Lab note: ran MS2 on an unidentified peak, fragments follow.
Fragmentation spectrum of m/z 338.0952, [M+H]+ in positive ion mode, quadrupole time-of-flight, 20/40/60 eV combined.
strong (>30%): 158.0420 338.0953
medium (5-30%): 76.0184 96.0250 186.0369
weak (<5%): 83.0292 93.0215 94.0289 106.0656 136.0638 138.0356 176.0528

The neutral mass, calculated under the [M+H]+ assumption, is 338.0952 - 1.0073 = 337.0879 Da.
Taking C15H13F2N3O4 from the 85 candidates at 10 ppm (+1.5 ppm error, RDBE 10).
Reading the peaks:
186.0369 C8H6F2NO2+, loss of C7H8N2O2
158.0420 C7H6F2NO+, loss of C8H8N2O3
93.0215 C5H3NO+, loss of C10H11F2N2O3
76.0184 C5H2N+, loss of C10H12F2N2O4
Thus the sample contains 4-(2,2-difluoroethoxy)-N-methyl-N-(4-nitrophenyl)pyridine-2-carboxamide (C15H13F2N3O4), drawn as [N+](=O)([O-])c1ccc(N(C)C(=O)c2cc(OCC(F)F)ccn2)cc1.
